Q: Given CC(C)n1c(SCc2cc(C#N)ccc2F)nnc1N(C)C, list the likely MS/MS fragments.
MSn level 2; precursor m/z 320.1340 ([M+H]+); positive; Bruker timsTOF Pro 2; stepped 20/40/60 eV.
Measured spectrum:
# m/z, Height, Ion
71.061, 6, 
107.030, 5, C7H4F+
115.020, 27, 
129.023, 22, 
134.041, 20, C8H5FN+
144.047, 60, C4H8N4S+
278.089, 100, C12H13FN5S+
320.135, 15, C15H19FN5S+
